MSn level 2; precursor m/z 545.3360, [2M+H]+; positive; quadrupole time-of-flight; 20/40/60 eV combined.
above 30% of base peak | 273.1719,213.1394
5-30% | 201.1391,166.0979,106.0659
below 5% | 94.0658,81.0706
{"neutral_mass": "272.1637", "formula": "C15H20N4O", "fragments": "273.1719 C15H21N4O+; 213.1394 C14H17N2+; 201.1391 C13H17N2+; 166.0979 C8H12N3O+; 106.0659 C7H8N+", "smiles": "N#CC1CCCC(Nc2ccc(CNC(N)=O)cc2)C1"}
